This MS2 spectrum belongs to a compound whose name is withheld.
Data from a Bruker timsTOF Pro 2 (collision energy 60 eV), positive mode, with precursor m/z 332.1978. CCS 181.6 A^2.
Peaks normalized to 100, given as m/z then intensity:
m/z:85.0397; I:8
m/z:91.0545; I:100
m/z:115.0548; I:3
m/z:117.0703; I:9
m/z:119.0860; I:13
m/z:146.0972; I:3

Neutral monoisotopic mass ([M+H]+): 332.1978 - 1.0073 = 331.1905 Da
Candidates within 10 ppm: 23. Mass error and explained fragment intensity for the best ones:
C11H25N9OS +0.7 ppm, 98%
C18H25N3O3 +2.8 ppm, 100%
C12H26N7O2P +5.9 ppm, 98%
Scoring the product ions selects C18H25N3O3 (mass error +2.8 ppm, RDBE 8).
How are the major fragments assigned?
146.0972 C10H12N+, loss of C8H14N2O3
119.0860 C9H11+, loss of C9H15N3O3
117.0703 C9H9+, loss of C9H17N3O3
91.0545 C7H7+, loss of C11H19N3O3; benzyl/tropylium
85.0397 C3H5N2O+, loss of C15H21NO2
Fragment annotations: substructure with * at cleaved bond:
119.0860 *CCC(*)c1ccccc1
117.0703 *CCC(*)c1ccccc1
91.0545 *C(*)c1ccccc1
In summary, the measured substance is CC1CC(O)CN(C(=O)CN2CCC(c3ccccc3)NC2=O)C1, of composition C18H25N3O3.
Chiral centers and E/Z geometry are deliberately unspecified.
